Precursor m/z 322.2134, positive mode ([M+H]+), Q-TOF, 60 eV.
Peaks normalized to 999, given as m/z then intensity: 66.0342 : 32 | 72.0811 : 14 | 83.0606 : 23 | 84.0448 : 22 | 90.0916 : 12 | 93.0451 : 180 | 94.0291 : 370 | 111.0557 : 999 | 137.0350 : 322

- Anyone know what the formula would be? C17H27N3O3
- Elemental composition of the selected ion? C17H28N3O3+
- Formula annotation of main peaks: 137.0350 C6H5N2O2+; 111.0557 C5H7N2O+; 94.0291 C5H4NO+; 93.0451 C5H5N2+; 66.0342 C4H4N+
- Propose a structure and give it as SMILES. c1ccnc(NC(=O)NCC(C)CO)c1OCC1CCCCC1
- Which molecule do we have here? 1-[3-(cyclohexylmethoxy)pyridin-2-yl]-3-(3-hydroxy-2-methylpropyl)urea
